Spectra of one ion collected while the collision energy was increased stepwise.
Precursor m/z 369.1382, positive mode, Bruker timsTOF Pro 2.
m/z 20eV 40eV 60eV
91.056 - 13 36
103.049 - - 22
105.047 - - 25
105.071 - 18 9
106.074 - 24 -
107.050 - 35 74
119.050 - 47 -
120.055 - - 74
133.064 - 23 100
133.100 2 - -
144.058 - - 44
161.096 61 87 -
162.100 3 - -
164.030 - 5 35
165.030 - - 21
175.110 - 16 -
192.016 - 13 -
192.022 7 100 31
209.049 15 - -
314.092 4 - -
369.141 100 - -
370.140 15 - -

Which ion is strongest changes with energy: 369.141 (C19H21N4O2S+) at the low end, 133.064 (C9H9O+) at the high end.
adduct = [M+H]+
formula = C19H20N4O2S
smiles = s1cc(C(=O)NC2CC(C)(C)Oc3ccccc32)nc1-c1cnn(C)c1
